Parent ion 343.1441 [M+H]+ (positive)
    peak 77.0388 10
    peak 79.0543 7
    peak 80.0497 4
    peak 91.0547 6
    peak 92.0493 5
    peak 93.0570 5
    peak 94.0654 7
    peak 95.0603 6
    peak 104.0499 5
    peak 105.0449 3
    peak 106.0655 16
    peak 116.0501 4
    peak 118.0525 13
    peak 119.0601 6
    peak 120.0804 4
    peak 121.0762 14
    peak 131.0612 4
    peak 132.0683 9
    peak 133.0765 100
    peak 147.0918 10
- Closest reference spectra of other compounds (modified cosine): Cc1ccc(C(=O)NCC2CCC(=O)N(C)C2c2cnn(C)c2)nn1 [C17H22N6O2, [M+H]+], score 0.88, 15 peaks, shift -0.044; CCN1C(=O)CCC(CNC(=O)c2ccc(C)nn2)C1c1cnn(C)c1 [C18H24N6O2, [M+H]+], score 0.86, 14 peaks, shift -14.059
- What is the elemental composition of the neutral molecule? C14H22N4O4S
- Precursor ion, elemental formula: C14H23N4O4S+
- Major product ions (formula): 147.0918 C9H11N2+, 133.0765 C8H9N2+, 121.0762 C7H9N2+, 118.0525 C7H6N2+, 106.0655 C7H8N+
- SMILES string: N(CC1CCC(=O)N(C)C1c1cnn(C)c1)S(=O)(=O)C1COC1
- Instrument: Bruker timsTOF Pro 2
- Energy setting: 60 eV
- CCS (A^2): 179.3
